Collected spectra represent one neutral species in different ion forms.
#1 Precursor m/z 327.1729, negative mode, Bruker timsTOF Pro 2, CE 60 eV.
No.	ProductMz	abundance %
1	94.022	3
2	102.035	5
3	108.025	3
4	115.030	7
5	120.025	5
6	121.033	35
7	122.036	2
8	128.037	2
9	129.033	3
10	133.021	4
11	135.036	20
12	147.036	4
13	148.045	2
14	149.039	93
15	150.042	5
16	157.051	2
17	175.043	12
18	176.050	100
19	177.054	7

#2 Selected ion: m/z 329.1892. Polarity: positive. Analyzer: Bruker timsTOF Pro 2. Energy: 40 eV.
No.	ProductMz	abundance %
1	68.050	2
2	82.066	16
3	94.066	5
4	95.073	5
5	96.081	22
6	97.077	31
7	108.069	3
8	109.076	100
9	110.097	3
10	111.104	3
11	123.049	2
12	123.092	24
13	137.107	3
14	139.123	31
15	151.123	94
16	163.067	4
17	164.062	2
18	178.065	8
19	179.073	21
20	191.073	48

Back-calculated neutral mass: 328.1802 from 327.1729 as [M-H]-, 328.1819 from 329.1892 as [M+H]+.
What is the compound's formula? C17H21FN6. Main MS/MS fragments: from the [M-H]- precursor, 175.043 C8H4FN4-, 147.036 C8H4FN2-, 121.033 C7H4FN-, 120.025 C7H3FN-, 102.035 C7H4N-. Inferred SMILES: CCCn1nc(C)c(CNc2ccc(F)c(-c3nc[nH]n3)c2)c1C. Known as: N-[(3,5-dimethyl-1-propyl-1H-pyrazol-4-yl)methyl]-4-fluoro-3-(1H-1,2,4-triazol-3-yl)aniline.
